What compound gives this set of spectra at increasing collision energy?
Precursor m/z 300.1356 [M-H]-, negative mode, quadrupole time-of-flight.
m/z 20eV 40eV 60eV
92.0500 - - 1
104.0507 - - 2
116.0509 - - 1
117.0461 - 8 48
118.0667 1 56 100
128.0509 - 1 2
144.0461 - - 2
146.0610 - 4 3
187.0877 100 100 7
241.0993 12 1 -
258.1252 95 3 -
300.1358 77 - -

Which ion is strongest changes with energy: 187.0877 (C11H11N2O-) at the low end, 118.0667 (C8H8N-) at the high end.
Question: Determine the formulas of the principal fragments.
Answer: 258.1252 C14H16N3O2-; 241.0993 C14H13N2O2-; 187.0877 C11H11N2O-; 118.0667 C8H8N-
Question: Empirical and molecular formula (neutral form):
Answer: C16H19N3O3
Question: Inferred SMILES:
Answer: CC(=O)NCCC(=O)Nc1ccc(-c2nc(C)c(C)o2)cc1
